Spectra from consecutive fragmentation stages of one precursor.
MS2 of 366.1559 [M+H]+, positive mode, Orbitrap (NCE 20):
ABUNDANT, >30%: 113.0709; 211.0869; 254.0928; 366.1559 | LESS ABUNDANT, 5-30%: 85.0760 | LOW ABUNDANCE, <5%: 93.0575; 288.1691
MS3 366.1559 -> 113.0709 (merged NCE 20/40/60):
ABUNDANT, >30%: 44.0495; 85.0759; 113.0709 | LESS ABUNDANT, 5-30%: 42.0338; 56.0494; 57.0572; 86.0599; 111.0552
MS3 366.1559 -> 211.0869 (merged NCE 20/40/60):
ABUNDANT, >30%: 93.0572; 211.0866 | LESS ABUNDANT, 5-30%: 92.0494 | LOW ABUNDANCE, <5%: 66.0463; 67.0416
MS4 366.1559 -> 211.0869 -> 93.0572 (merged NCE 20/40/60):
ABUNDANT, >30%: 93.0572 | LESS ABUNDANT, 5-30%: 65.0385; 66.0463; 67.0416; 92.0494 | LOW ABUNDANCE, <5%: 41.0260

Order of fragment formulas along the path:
C19H20N5O3+ -(C14H11N3O2)-> C5H9N2O+
{"formula": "C19H19N5O3", "smiles": "c1(OCc2cccnc2)cccc(-c2noc(C3CN(C)C(=O)CN3)n2)c1"}
